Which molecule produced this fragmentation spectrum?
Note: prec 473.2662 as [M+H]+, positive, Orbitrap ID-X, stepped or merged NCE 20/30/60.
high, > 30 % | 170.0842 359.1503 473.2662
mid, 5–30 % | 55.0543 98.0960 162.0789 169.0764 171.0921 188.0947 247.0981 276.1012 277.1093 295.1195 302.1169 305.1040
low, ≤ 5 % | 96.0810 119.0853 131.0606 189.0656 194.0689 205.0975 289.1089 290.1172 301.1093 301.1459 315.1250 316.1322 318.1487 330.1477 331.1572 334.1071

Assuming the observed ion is [M+H]+, M is 473.2662 - 1.0073 = 472.2589 Da.
5 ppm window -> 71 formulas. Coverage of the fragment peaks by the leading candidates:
C27H32N6O2 +0.5 ppm, 93%
C23H37FN2O7 +0.9 ppm, 77%
C27H40N2OS2 +1.5 ppm, 82%
m/z 331.1572 fits C27H32N6O2 (as C20H19N4O+) and rules out C27H40N2OS2.
Top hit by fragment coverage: C27H32N6O2 [+0.5 ppm, RDBE 15]
How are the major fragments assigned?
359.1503 C21H19N4O2+, loss of C6H14N2
305.1040 C17H13N4O2+, loss of C10H20N2
247.0981 C15H11N4+, loss of C12H22N2O2
170.0842 C11H10N2+, loss of C16H23N4O2
169.0764 C11H9N2+, loss of C16H24N4O2
162.0789 C9H10N2O+, loss of C18H23N4O
98.0960 C6H12N+, loss of C21H21N5O2
Output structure C1(N)CCC(C)N(C(=O)c2cc(OC)c3c(c2)nc(-c2cc4cccnc4n2CC2CC2)n3C)C1, formula C27H32N6O2.
